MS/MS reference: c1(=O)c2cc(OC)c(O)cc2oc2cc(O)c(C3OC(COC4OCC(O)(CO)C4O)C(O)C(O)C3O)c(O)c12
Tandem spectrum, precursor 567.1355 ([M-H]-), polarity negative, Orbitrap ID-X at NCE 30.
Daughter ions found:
(315.0501,100)[C16H11O7-] (345.0602,28)[C17H13O8-] (567.1342,13)[C25H27O15-] (399.0710,4)[C20H15O9-] (357.0603,3)[C18H13O8-] (272.0314,2)[C14H8O6-]
